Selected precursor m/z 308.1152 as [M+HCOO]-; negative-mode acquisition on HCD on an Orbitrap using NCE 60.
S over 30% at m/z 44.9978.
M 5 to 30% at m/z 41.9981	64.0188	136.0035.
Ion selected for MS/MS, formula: C12H19FNO7-
What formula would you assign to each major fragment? 136.0035 C6H2NO3-, 44.9978 CHO2-, 41.9981 CNO-
Give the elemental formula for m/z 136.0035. C6H2NO3-
Assigned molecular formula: C11H18FNO5
Can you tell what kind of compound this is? Gamma-keto acids and derivatives
Chemical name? Boc-D-FMK
Resolved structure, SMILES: COC(=O)CC(NC(=O)OC(C)(C)C)C(=O)CF
